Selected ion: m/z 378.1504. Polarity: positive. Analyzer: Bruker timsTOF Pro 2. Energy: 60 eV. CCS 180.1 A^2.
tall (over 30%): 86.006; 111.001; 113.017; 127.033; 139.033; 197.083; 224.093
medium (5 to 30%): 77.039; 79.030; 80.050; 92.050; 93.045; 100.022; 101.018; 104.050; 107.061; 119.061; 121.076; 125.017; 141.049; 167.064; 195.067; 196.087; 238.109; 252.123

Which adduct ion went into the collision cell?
[M+H]+
Deduce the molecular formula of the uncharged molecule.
C19H19N7S
Structure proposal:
c1ccc(-c2nnc3ccc(N4CCCN(c5nccs5)CC4)nn23)cc1
Which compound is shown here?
1-{3-phenyl-[1,2,4]triazolo[4,3-b]pyridazin-6-yl}-4-(1,3-thiazol-2-yl)-1,4-diazepane
